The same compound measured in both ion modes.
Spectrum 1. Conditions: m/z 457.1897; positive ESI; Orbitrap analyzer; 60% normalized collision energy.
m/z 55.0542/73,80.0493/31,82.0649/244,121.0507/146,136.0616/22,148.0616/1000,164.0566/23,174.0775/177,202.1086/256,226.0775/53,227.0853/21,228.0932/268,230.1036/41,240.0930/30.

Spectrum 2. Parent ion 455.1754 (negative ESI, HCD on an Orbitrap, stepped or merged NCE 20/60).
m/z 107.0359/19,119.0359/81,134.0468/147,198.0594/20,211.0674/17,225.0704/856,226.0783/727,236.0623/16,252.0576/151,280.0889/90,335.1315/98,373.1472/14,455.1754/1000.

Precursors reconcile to 456.1824 from 457.1897 as [M+H]+, 456.1827 from 455.1754 as [M-H]-.
- Provide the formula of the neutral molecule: C24H21FN8O
- Fragment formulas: from the [M-H]- precursor, 335.1315 C19H16FN4O-, 280.0889 C16H11FN3O-, 252.0576 C14H7FN3O-, 226.0783 C13H9FN3-, 134.0468 C5H4N5-
- SMILES: O=C(Nc1ccc2nc(-c3cccc(F)c3)[nH]c2c1)C1CCN(c2ccc3nncn3n2)CC1
